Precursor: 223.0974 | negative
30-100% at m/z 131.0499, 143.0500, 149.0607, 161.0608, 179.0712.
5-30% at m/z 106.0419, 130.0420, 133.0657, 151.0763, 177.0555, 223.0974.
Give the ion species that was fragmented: [M-H]-. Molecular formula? C12H16O4. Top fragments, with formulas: 179.0712 C10H11O3-, 161.0608 C10H9O2-, 149.0607 C9H9O2-, 143.0500 C10H7O-, 131.0499 C9H7O-. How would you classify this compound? Phenylpropanoids and polyketides / Cinnamyl alcohols. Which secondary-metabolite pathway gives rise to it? Polyketides; Aromatic polyketides. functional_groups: phenol; alcohol; benzene ring. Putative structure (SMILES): CC(O)C(O)C=Cc1cccc(O)c1CO. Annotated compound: Sordariol. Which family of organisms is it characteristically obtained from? Sordariaceae. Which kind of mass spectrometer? Orbitrap ID-X. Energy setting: merged NCE 20/30/60.
